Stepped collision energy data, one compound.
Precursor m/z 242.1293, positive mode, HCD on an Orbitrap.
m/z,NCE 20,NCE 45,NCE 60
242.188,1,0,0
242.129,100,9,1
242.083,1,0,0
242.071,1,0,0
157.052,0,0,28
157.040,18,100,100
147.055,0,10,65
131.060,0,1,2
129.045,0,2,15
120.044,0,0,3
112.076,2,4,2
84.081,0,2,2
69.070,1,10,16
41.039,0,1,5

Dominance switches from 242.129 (C14H16N3O+) to 157.040 (C9H5N2O+) across the collision energy range.
- Adduct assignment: [M+H]+
- Formula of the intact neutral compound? C14H15N3O
- Enter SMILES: O=C(c1ccc2nccnc2c1)N1CCCCC1
- Compound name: Ampalex
